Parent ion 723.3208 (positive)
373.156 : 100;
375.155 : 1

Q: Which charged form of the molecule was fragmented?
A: [2M+Na]+
Q: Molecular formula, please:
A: C18H26N2O3S
Q: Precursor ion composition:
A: C36H52N4NaO6S2+
Q: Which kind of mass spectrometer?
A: Bruker timsTOF Pro 2
Q: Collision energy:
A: 40 eV
Q: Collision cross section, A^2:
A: 283.1
